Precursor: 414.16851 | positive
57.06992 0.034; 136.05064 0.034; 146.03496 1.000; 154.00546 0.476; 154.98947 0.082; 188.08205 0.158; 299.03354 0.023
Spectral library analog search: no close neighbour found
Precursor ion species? [M+H]+
Molecular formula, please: C21H24ClN5O2
Identify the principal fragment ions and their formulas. 188.08205 C10H10N3O+; 154.00546 C7H5ClNO+; 146.03496 C7H4N3O+; 57.06992 C4H9+
Compound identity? N-{3-chloro-4-[(2-methylpropyl)carbamoyl]phenyl}-1-(propan-2-yl)-1H-pyrazolo[3,4-b]pyridine-5-carboxamide
Give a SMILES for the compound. CC(C)CNC(=O)c1ccc(NC(=O)c2cnc3c(cnn3C(C)C)c2)cc1Cl
Instrument: Orbitrap ID-X
Collision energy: NCE 60%
